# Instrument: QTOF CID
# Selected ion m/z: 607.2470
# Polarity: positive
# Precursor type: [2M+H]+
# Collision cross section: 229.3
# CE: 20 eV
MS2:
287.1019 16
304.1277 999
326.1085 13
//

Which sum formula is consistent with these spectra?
C13H16F3N3O2
Formula, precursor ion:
C26H33F6N6O4+
Number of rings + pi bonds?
6
